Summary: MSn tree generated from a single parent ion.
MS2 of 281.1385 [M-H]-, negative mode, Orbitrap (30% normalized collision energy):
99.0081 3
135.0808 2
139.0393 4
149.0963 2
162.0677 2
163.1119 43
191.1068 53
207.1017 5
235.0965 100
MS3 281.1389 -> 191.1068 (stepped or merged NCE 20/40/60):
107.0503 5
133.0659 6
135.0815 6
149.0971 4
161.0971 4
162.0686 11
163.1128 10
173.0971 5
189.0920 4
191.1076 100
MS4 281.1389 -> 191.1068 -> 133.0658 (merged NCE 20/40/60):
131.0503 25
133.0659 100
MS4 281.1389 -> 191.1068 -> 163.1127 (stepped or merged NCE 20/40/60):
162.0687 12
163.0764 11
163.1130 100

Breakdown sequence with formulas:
C15H21O5- -(C3H6O3)-> C12H15O2- -(C3H6O)-> C9H9O-
C15H21O5- -(C3H6O3)-> C12H15O2- -(CO)-> C11H15O-
1. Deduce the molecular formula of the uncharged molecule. C15H22O5
2. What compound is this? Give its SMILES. CCOC(=O)C1C2CCC(=O)C2CC(CC)C1C(=O)O
